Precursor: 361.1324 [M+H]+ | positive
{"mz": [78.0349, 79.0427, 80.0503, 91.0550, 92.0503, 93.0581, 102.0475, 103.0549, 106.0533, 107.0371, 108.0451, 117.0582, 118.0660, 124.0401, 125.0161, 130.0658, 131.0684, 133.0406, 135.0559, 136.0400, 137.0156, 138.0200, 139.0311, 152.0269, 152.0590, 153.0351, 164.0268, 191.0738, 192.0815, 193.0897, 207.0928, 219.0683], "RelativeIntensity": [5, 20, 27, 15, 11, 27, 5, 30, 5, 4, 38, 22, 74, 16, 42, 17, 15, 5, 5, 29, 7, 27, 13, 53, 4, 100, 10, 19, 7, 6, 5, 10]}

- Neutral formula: C19H21ClN2O3
- Write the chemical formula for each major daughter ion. 152.0269 C8H7ClN+; 125.0161 C7H6Cl+; 118.0660 C8H8N+; 108.0451 C6H6NO+; 103.0549 C8H7+
- What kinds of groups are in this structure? carboxylic acid; tertiary amine; benzene ring; pyridine; morpholine; aryl chloride
- In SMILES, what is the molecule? C1(C)(C)COC(c2cccc(Cl)c2)CN1Cc1ncccc1C(=O)O
- MS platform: Bruker timsTOF Pro 2
- Energy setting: 60 eV
- CCS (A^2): 187.9
